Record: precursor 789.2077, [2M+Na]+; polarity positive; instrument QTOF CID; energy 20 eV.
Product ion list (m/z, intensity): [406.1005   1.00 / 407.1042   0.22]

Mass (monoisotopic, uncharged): 383.1104. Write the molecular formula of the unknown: C20H18FN3O2S. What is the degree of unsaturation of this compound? 13.
